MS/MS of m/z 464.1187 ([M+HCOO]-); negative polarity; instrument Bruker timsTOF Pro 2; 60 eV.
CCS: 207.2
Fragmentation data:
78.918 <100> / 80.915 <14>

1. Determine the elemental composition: C20H26BrN3O2
2. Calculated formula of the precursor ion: C21H27BrN3O4-
3. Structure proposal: Cc1noc(CCCC(=O)NC2(Cc3ccc(Br)cc3)CCCCC2)n1
